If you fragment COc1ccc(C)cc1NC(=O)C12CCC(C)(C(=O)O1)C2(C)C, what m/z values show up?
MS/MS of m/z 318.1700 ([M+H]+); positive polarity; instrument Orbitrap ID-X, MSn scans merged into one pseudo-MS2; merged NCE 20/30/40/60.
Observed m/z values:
5 to 30%: 41.039 55.054 78.046 79.054 81.070 123.068 138.091 149.047 153.090 155.106 164.070
over 30%: 67.054 109.101
